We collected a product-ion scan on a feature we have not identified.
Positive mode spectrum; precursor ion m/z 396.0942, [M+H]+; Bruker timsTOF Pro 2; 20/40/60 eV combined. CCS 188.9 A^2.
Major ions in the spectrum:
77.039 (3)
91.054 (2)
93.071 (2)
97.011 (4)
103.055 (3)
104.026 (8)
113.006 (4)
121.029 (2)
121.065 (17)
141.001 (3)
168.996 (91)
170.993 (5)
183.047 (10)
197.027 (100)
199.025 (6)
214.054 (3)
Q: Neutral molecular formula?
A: C18H21NO5S2
Q: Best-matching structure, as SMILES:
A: CCS(=O)(=O)c1ccccc1C(=O)NC(C)c1ccc(S(C)(=O)=O)cc1
Q: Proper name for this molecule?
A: 2-(ethanesulfonyl)-N-[1-(4-methanesulfonylphenyl)ethyl]benzamide
